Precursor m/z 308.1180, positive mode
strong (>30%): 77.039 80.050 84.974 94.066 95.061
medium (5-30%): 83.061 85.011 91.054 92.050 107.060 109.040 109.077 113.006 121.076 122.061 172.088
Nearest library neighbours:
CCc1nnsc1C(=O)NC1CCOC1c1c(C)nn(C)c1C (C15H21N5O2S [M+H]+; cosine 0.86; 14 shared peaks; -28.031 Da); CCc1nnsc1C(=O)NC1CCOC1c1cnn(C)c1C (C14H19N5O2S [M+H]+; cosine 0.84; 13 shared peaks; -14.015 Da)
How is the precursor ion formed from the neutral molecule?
[M+H]+
Monoisotopic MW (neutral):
307.1103
Elemental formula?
C13H17N5O2S
Fragment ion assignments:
122.061 C7H8NO+, 121.076 C7H9N2+, 109.040 C5H5N2O+, 95.061 C5H7N2+, 80.050 C5H6N+
Anyone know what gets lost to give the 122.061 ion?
C6H10N4OS
Total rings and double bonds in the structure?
8
Predicted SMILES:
CCc1nnsc1C(=O)NC1CCOC1c1cnn(C)c1
What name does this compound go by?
4-ethyl-N-[(2R,3S)-2-(1-methyl-1H-pyrazol-4-yl)oxolan-3-yl]-1,2,3-thiadiazole-5-carboxamide
Which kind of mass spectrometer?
Bruker timsTOF Pro 2
Collision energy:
60 eV
Collision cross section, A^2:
178.0
